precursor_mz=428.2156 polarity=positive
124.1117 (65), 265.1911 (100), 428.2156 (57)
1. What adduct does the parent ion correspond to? [M+H]+
2. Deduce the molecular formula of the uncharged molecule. C21H28F3N3O3
3. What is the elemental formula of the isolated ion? C21H29F3N3O3+
4. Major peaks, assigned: 265.1911 C15H25N2O2+; 124.1117 C8H14N+
5. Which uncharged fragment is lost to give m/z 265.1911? C6H4F3NO
6. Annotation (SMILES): O=C(C1CCCO1)N1CCC(N2CCC(Oc3ccc(C(F)(F)F)cn3)CC2)CC1
7. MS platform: Orbitrap ID-X
8. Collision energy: NCE 20
